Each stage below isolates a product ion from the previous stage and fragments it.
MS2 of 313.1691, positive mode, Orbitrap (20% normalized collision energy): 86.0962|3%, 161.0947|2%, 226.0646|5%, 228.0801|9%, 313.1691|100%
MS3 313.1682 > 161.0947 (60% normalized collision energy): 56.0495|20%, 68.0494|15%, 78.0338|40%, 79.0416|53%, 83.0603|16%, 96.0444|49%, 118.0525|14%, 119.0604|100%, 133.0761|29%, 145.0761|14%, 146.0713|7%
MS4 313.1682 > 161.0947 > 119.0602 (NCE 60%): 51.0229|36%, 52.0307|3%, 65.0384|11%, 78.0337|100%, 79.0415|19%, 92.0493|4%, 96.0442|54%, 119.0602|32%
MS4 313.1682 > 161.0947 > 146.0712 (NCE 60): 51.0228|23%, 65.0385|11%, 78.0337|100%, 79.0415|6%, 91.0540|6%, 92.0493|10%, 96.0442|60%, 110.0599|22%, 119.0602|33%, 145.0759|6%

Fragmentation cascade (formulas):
C14H25N4O2S+ -(C5H14NO2S)-> C9H11N3+ -(C2H4N)-> C7H7N2+
C14H25N4O2S+ -(C5H14NO2S)-> C9H11N3+ -(CH3)-> C8H8N3+
- Adduct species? [M+H]+
- Proposed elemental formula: C14H24N4O2S
- Structure, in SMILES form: CCNS(=O)(=O)c1cccnc1N1CCN(C(C)C)CC1
